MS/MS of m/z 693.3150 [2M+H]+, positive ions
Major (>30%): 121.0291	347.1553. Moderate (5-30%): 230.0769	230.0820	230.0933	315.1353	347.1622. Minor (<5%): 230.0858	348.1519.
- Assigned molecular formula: C18H22N2O5
- Predicted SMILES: COC(=O)CCN(C)C(=O)c1ccc(OCc2c(C)noc2C)cc1
- Instrument: Bruker timsTOF Pro 2
- Collision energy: 40 eV
- Collision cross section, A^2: 252.0
